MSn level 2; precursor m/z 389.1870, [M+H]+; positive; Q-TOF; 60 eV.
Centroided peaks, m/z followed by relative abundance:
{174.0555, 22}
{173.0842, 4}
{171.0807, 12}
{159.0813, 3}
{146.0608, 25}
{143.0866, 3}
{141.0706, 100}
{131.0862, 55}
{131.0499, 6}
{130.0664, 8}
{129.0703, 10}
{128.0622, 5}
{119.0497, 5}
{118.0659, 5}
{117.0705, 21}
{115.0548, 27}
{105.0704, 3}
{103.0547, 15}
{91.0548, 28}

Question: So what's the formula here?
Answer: C24H24N2O3
Question: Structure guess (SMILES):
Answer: COc1ccc2ccccc2c1CNC(=O)N1CCC2(C1)OCc1ccccc12
